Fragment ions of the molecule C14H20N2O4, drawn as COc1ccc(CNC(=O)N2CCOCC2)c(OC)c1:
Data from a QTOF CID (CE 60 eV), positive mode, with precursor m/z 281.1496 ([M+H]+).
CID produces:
STRONG [above 30% of base peak]	77.039, 78.047, 91.055, 121.065
MEDIUM [5-30%]	65.039, 70.029, 106.041, 114.055, 151.075
WEAK [below 5%]	105.034
CCS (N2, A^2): 165.7
